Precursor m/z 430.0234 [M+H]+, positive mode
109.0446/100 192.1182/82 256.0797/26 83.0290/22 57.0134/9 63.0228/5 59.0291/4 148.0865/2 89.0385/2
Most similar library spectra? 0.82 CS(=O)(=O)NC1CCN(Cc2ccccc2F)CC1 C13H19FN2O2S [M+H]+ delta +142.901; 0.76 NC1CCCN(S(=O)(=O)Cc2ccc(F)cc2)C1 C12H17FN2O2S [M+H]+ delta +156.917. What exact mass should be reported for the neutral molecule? 429.0158. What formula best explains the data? C16H17BrFN3O3S. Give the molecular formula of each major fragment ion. 256.0797 C12H15FNO2S+; 109.0446 C7H6F+; 63.0228 C5H3+. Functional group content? sulfonamide; benzene ring; piperidine; pyrimidine; aryl fluoride; aryl bromide. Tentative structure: O=S(=O)(Cc1ccc(F)cc1)N1CCCC(Oc2ncc(Br)cn2)C1. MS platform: Orbitrap ID-X, MSn scans merged into one pseudo-MS2. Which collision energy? stepped or merged NCE 15/20/40/60.
